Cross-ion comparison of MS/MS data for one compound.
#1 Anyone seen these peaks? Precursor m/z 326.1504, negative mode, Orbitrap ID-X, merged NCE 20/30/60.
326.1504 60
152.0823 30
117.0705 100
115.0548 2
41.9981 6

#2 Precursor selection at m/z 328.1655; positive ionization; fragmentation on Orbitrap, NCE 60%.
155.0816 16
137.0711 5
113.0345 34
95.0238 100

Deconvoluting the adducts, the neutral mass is 327.1577 from 326.1504 as [M-H]-; 327.1582 from 328.1655 as [M+H]+.
{"formula": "C18H21N3O3", "fragments": "from the [M+H]+ precursor, 137.0711 C7H9N2O+; 95.0238 C4H3N2O+", "smiles": "C1C(C(=O)O)C(c2ccccc2)CN1C(=O)c1ccn(C(C)C)n1"}
